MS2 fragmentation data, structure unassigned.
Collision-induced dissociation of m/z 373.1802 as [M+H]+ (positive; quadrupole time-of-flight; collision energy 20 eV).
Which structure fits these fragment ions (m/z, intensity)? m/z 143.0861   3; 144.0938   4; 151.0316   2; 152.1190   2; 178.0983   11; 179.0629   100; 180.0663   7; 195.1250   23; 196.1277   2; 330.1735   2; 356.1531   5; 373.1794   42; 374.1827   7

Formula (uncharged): C20H25ClN4O
Determine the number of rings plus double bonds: 10
Functional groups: urea; benzene ring; piperidine; imidazole; aryl chloride
Structure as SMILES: CC1CC1C(NC(=O)N1CCCC(c2ncc[nH]2)C1)c1ccc(Cl)cc1
